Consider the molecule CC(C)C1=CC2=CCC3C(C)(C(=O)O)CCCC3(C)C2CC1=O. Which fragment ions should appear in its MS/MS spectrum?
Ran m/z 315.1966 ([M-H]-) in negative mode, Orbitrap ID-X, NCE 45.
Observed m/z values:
mz:161.097 | ab:0.253 | ann:C11H13O-
mz:211.039 | ab:0.103
mz:269.191 | ab:0.065 | ann:C19H25O-
mz:271.205 | ab:0.114 | ann:C19H27O-
mz:315.194 | ab:1.000 | ann:C20H27O3-
